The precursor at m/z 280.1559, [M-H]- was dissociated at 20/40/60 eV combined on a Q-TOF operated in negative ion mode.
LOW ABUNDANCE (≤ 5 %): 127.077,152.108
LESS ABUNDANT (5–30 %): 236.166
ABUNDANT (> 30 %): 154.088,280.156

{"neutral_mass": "281.1627", "formula": "C15H23NO4", "precursor_ion": "C15H22NO4-", "name": "2-[3-(oxolan-3-yl)propanoyl]-octahydrocyclopenta[c]pyrrole-1-carboxylic acid", "smiles": "O=C(O)C1C2CCCC2CN1C(=O)CCC1CCOC1"}
